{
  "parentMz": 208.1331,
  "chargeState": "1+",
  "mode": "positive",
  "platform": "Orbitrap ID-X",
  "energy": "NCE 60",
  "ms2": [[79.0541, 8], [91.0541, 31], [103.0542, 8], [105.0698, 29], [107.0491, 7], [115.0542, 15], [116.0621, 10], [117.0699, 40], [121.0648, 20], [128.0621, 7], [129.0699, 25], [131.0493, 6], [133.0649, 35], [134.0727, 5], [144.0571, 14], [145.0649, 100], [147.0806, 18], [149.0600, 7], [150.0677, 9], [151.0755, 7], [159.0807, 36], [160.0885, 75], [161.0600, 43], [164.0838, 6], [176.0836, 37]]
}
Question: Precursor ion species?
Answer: [M+H]+
Question: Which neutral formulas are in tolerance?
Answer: C12H17NO2 (-0.5 ppm), C7H18ClN5 (+3.6 ppm), C5H17N7S (-3.8 ppm)
Question: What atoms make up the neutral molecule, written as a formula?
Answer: C12H17NO2
Question: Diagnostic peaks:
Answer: 121.0648 = methoxybenzyl; 91.0541 = benzyl/tropylium
Question: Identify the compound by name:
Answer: Salsolidine
Question: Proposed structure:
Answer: COc1cc2c(cc1OC)C(C)NCC2
